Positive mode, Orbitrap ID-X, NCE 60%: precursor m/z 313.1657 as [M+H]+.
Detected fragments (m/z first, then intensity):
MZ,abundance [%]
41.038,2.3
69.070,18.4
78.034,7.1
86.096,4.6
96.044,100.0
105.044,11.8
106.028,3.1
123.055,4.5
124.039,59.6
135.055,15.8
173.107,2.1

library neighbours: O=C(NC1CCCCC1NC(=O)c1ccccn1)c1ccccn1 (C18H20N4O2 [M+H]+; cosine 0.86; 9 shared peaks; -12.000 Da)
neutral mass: 312.1586
candidate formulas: C13H25FO7 (0.0 ppm), C17H20N4O2 (-0.6 ppm), C16H24O6 (+3.6 ppm); 17 CHNOPSFCl formulas within 5 ppm
formula: C17H20N4O2
smiles: O=C(NCCCCCNC(=O)c1ccccn1)c1ccccn1
